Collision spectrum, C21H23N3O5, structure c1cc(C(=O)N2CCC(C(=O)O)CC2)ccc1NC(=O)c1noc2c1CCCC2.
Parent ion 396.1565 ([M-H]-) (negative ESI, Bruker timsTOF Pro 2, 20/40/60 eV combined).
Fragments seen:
DOMINANT:
122.0616	273.0884	396.1574
INTERMEDIATE:
118.0304	229.0995
MINOR:
66.0357	120.0457	201.1033	227.0819
Ion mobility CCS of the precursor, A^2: 218.5
